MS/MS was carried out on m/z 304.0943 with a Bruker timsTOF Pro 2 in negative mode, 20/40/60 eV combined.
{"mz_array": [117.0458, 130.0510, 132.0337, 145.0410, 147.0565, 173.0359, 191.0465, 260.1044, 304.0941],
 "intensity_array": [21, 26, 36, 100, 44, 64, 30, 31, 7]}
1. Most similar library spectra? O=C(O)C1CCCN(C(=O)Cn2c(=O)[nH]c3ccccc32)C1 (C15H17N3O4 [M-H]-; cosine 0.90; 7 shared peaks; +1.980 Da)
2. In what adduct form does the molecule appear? [M-H]-
3. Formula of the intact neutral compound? C14H15N3O5
4. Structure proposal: O=C(O)C1COCCN1C(=O)Cn1c(=O)[nH]c2ccccc21
